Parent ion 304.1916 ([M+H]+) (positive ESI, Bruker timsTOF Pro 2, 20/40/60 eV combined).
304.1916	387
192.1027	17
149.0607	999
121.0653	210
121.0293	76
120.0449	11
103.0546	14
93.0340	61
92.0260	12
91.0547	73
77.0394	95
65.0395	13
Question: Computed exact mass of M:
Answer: 303.1834
Question: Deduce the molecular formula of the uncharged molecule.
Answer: C18H25NO3
Question: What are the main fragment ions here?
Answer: 149.0607 C9H9O2+; 121.0653 C8H9O+; 121.0293 C7H5O2+; 93.0340 C6H5O+; 91.0547 C7H7+; 77.0394 C6H5+
Question: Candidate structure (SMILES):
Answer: CCOc1cccc(C(=O)N2CCOCC2CC2CCC2)c1
